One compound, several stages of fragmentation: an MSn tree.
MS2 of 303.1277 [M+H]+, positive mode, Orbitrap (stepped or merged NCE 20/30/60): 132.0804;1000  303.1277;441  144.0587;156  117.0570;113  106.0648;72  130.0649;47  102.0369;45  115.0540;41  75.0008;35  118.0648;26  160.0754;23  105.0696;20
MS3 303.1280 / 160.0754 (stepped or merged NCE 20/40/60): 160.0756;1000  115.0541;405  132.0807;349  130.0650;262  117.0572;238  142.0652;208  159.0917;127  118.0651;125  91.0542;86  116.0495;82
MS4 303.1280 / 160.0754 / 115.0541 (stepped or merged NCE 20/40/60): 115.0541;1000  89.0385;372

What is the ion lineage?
C15H19N4OS+, minus C5H9N3S gives C10H10NO+, minus CH3NO gives C9H7+
Q: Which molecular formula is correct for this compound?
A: C15H18N4OS
Q: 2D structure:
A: CCCc1nsc(NC2CCc3ccccc3NC2=O)n1
